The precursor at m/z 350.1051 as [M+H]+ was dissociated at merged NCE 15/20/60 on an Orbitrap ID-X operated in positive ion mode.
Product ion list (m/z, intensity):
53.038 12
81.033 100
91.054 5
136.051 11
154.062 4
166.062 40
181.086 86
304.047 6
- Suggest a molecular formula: C17H19NO5S
- What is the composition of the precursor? C17H20NO5S+
- Can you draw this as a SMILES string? c1c(C2SCC(=O)N2Cc2ccco2)cc(OC)c(OC)c1OC
- Which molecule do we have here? 3-(2-furylmethyl)-2-(3,4,5-trimethoxyphenyl)thiazolidin-4-one
